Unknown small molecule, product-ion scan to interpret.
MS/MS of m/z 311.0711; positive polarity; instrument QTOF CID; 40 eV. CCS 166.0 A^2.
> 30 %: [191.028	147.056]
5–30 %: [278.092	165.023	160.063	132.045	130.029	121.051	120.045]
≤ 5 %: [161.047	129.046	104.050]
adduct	[M+H]+
neutral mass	310.0637
formula	C14H10N6OS
smiles	O=c1[nH]c(CSc2nc3ncccn3n2)nc2ccccc12
